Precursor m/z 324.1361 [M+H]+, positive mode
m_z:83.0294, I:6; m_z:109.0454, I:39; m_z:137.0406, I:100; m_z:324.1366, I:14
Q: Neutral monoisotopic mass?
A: 323.1281
Q: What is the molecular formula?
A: C15H18FN3O4
Q: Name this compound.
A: rac-N'-[(3R,4R)-1-(4-fluoro-3-methylbenzoyl)-4-methoxypyrrolidin-3-yl]ethanediamide
Q: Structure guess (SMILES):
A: COC1CN(C(=O)c2ccc(F)c(C)c2)CC1NC(=O)C(N)=O
Q: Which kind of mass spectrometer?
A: Bruker timsTOF Pro 2
Q: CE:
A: stepped 20/40/60 eV
Q: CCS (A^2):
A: 175.5
